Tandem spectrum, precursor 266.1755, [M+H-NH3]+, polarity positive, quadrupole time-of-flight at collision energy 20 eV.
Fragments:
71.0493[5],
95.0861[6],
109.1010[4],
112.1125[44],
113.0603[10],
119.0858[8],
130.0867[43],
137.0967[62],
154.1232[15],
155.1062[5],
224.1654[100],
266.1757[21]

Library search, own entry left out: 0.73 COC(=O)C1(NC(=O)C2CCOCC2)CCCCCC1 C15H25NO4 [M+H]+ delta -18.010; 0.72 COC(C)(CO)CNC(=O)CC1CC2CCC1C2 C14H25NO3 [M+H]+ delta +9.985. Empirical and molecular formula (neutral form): C15H26N2O3. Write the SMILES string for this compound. NC(=O)CC(NC(=O)CC1CCCO1)C1CCCCC1.
